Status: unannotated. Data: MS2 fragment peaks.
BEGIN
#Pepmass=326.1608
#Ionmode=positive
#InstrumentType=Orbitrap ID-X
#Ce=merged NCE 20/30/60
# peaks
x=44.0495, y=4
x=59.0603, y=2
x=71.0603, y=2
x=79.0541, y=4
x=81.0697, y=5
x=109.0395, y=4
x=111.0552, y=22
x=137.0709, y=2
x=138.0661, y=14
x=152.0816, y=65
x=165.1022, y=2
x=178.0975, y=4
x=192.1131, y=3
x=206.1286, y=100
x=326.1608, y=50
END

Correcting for [M+H]+, the parent compound comes out at 326.1608 - 1.0073 = 325.1535 Da.
Neutral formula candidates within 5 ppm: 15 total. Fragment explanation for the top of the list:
C17H19N5O2 -1.1 ppm, 100%
C12H20ClN9 +1.6 ppm, 90%
C9H21ClFN9O -2.0 ppm, 61%
C11H25Cl2N7 -4.1 ppm, 89%
C14H20FN5O3 -4.6 ppm, 100%
Result: C17H19N5O2 (-1.1 ppm, RDBE 11). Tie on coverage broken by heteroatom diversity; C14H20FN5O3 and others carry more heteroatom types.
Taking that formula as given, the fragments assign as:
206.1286 C11H16N3O+, loss of C6H4N2O
178.0975 C9H12N3O+, loss of C8H8N2O
152.0816 C7H10N3O+, loss of C10H10N2O
138.0661 C6H8N3O+, loss of C11H12N2O
111.0552 C5H7N2O+, loss of C12H13N3O
109.0395 C5H5N2O+, loss of C12H15N3O
81.0697 C6H9+, loss of C11H11N5O2
79.0541 C6H7+, loss of C11H13N5O2
44.0495 C2H6N+, loss of C15H14N4O2
Final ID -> COc1cc(N2CCCC(COc3cc(C#N)ccn3)C2)ncn1 | C17H19N5O2
